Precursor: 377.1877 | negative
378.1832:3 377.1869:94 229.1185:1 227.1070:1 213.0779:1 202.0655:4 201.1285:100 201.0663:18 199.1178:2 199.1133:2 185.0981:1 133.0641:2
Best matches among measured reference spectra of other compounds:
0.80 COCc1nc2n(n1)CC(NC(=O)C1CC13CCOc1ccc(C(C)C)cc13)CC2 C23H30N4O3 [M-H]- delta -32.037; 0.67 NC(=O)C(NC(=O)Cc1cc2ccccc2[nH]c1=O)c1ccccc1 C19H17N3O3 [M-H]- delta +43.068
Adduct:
[M-H]-
Monoisotopic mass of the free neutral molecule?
378.1943
Formula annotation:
C23H26N2O3
Rings/DBs:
12
Which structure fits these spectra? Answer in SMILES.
CC(C)c1ccc2c(c1)C1(CCO2)CC1C(=O)NCc1ccc(C(N)=O)cc1
Instrument:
Bruker timsTOF Pro 2
CE:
20/40/60 eV combined
CCS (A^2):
205.6
